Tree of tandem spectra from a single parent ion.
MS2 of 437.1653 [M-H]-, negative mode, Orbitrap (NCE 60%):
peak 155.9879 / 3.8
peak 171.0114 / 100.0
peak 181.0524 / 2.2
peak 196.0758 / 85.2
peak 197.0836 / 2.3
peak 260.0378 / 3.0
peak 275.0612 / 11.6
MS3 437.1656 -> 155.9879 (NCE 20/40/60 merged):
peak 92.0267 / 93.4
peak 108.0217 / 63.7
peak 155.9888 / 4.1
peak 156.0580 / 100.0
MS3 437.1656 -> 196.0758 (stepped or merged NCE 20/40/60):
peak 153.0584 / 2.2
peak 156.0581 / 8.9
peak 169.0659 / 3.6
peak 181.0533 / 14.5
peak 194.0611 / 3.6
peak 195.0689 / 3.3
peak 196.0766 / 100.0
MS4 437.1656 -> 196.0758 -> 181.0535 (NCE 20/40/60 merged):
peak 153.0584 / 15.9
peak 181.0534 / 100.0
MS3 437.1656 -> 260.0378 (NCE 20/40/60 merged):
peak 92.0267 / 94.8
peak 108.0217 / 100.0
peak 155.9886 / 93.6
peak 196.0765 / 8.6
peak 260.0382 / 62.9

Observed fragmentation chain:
C23H25N4O3S- -(C10H15N3)-> C13H10NO3S-
formula	C23H26N4O3S
smiles	N1(Cc2ccc(NS(=O)(=O)c3ccc(OC)cc3)cc2)CCN(c2ccccn2)CC1
